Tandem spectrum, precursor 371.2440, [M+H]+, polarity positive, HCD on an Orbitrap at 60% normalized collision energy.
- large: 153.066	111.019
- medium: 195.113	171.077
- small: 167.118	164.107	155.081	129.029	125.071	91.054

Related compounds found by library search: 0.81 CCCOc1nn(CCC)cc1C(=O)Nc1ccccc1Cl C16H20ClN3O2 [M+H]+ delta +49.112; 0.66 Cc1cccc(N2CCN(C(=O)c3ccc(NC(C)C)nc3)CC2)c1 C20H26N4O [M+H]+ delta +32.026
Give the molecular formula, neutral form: C21H30N4O2
Proposed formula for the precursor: C21H31N4O2+
Substructure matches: amide, tertiary amine, benzene ring, piperazine, pyrazole
Structure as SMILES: CCCOc1nn(CCC)cc1C(=O)N1CCN(Cc2ccccc2)CC1
